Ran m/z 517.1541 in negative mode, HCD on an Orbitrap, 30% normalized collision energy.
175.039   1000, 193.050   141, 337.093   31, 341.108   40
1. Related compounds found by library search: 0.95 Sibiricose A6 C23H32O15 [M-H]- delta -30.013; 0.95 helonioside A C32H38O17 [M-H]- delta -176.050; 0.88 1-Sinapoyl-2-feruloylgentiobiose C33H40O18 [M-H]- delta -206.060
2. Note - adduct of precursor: [M-H]-
3. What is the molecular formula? C22H30O14
4. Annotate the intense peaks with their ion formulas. 341.108 C12H21O11-, 193.050 C10H9O4-, 175.039 C10H7O3-
5. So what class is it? Cinnamic acids and derivatives / Hydroxycinnamic acids and derivatives
6. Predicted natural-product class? Shikimates and Phenylpropanoids > Phenylpropanoids (C6-C3)
7. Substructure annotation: ester; phenol; alcohol; methoxy; glycoside; benzene ring
8. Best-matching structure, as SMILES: COc1cc(C=CC(=O)OC2C(O)C(CO)OC2(CO)OC2OC(CO)C(O)C(O)C2O)ccc1O
9. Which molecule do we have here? Sibiricose A5
10. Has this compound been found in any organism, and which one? Polygala tenuifolia, Polygala sibirica, Polygala arillata
